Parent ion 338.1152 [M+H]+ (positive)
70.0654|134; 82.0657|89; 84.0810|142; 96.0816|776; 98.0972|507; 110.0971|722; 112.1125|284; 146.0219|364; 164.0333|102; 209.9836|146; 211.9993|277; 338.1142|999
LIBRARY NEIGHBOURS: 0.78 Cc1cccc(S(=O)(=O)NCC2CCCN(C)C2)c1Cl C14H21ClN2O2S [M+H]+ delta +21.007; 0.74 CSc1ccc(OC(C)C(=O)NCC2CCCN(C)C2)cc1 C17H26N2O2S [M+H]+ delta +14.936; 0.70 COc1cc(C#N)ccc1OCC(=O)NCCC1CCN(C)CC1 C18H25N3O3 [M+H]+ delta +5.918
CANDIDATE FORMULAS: C17H20ClNO4 (-0.5 ppm), C9H22Cl2FN5O3 (-1.3 ppm), C13H18F3N3O2S (+2.2 ppm), C18H15F4NO (-3.1 ppm), C12H20FN3O5S (-8.4 ppm); 71 CHNOPSFCl formulas within 10 ppm
FORMULA: C13H18F3N3O2S
FRAGMENTS: 146.0219 C6H3F3N+; 112.1125 C7H14N+; 110.0971 C7H12N+; 98.0972 C6H12N+; 96.0816 C6H10N+
SMILES: CN1CCCC(CNS(=O)(=O)c2ccc(C(F)(F)F)nc2)C1
INSTRUMENT: Bruker timsTOF Pro 2
COLLISION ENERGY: 40 eV
CCS: 179.5
